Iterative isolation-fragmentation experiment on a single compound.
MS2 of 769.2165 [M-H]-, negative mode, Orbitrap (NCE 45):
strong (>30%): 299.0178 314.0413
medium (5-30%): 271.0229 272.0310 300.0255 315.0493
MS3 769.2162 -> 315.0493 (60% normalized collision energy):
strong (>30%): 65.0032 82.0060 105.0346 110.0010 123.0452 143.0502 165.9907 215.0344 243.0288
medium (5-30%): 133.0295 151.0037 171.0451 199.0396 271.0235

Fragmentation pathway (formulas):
C34H41O20- -(C18H30O13)-> C16H11O7-
What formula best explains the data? C34H42O20. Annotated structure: COc1c(O)cc2oc(-c3ccc(O)cc3)c(OC3OC(COC4OC(C)C(O)C(O)C4O)C(O)C(O)C3OC3OC(C)C(O)C(O)C3O)c(=O)c2c1O.
